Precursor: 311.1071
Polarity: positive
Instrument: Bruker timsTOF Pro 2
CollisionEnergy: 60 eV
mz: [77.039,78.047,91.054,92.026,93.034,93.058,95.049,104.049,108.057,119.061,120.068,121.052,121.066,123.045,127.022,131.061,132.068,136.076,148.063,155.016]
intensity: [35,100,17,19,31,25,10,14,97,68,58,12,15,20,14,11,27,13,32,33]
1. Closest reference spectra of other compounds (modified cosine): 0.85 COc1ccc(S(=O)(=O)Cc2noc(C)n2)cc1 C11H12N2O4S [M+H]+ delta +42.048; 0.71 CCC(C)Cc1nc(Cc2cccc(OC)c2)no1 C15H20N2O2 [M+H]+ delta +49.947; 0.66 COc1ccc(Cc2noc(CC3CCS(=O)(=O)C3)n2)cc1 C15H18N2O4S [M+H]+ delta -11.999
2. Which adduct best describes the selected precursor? [M+H]+
3. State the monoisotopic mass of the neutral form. 310.0987
4. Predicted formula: C14H18N2O4S
5. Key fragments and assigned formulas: 155.016 C7H7O2S+; 120.068 C7H8N2+; 119.061 C7H7N2+; 108.057 C7H8O+; 93.034 C6H5O+; 92.026 C6H4O+; 78.047 C6H6+; 77.039 C6H5+
6. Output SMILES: COc1ccc(S(=O)(=O)Cc2noc(C(C)(C)C)n2)cc1
